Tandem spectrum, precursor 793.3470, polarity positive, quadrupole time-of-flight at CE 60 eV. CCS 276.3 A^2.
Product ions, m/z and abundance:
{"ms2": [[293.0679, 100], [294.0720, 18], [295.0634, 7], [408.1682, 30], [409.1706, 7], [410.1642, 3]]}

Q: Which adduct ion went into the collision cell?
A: [2M+Na]+
Q: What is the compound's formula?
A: C16H27N5O4S
Q: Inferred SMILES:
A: CCn1nccc1N1CCCC(NS(=O)(=O)N2CC(C)OC(C)C2)C1=O
